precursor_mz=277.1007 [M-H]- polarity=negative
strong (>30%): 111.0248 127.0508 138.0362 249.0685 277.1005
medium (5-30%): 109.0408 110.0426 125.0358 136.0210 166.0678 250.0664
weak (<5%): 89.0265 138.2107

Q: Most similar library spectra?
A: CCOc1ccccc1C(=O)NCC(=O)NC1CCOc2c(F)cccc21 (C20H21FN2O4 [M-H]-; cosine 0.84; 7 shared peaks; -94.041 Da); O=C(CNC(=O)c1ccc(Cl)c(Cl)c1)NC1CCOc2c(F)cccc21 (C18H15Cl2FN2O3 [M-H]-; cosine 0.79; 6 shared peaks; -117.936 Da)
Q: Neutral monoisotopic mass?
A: 278.1067
Q: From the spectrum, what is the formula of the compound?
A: C14H15FN2O3
Q: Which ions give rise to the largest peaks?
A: 249.0685 C12H10FN2O3-, 138.0362 C7H5FNO-, 127.0508 C5H7N2O2-
Q: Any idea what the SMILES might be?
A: O=C1CCC(C(=O)NC2CCOc3c(F)cccc32)N1
Q: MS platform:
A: Bruker timsTOF Pro 2
Q: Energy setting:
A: stepped 20/40/60 eV
Q: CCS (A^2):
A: 174.2
